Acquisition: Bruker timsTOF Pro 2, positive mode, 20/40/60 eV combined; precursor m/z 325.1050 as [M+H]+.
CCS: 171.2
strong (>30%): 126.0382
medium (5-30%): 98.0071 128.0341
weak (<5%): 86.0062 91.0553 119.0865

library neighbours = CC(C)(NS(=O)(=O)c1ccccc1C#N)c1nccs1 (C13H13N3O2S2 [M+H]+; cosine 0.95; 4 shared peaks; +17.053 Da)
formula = C15H20N2O2S2
fragments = 126.0382 C6H8NS+; 86.0062 C3H4NS+
name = 2,4,6-trimethyl-N-[2-(1,3-thiazol-2-yl)propan-2-yl]benzene-1-sulfonamide
smiles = Cc1cc(C)c(S(=O)(=O)NC(C)(C)c2nccs2)c(C)c1
